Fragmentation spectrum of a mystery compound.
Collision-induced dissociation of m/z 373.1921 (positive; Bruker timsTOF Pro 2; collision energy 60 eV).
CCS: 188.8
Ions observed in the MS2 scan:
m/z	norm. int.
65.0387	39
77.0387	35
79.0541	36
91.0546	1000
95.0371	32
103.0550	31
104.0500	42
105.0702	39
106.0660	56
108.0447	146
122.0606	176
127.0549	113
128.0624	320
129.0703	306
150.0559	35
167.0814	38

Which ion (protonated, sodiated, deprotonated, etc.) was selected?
[M+H]+
What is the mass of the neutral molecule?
372.1838
What's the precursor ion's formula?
C24H25N2O2+
Determine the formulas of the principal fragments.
129.0703 C10H9+; 128.0624 C10H8+; 127.0549 C10H7+; 122.0606 C7H8NO+; 108.0447 C6H6NO+; 106.0660 C7H8N+; 104.0500 C7H6N+; 91.0546 C7H7+
Propose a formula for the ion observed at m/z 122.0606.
C7H8NO+
Any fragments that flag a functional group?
91.0546 = benzyl/tropylium; 77.0387 = phenyl
So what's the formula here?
C24H24N2O2
double_bond_equivalents:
14
What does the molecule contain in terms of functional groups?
amide; benzene ring; pyridine
What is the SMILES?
O=C(CCc1ccc(=O)[nH]c1)NC(c1ccccc1)C1CC1c1ccccc1
Title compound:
3-(6-oxo-1,6-dihydropyridin-3-yl)-N-[phenyl(2-phenylcyclopropyl)methyl]propanamide
